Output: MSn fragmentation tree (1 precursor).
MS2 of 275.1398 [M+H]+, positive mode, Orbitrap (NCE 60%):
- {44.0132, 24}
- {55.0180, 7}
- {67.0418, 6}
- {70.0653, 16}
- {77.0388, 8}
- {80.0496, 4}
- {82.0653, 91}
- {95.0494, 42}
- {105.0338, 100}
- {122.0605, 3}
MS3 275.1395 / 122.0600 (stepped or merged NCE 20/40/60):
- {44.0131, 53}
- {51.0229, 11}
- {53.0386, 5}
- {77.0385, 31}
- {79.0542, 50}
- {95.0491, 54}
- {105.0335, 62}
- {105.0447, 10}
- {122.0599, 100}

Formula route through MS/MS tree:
C15H19N2O3+, minus C8H11NO2 gives C7H8NO+
formula: C15H18N2O3
smiles: CC1OC2(CCN(C(=O)c3ccccc3)CC2)NC1=O
